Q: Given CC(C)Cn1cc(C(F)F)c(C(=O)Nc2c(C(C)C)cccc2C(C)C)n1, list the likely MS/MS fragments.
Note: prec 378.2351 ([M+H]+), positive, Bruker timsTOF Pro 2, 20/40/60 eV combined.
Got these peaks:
dominant (30-100%): 198.067	254.130	274.136	296.176	316.182	336.189	378.236
intermediate (5-30%): 95.024	115.055	141.058	142.065	145.021	170.071	201.084	225.090	240.114	358.229
minor (0-5%): 171.058	183.095	294.142
Collision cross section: 191.7
